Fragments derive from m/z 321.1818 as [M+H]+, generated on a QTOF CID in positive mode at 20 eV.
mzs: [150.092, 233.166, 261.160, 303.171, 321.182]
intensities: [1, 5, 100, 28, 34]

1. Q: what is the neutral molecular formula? C17H24N2O4
2. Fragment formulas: 303.171 C17H23N2O3+; 261.160 C15H21N2O2+; 233.166 C14H21N2O+
3. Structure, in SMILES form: CC1(C)CCc2onc(C(=O)N3CCCCC3CC(=O)O)c2C1
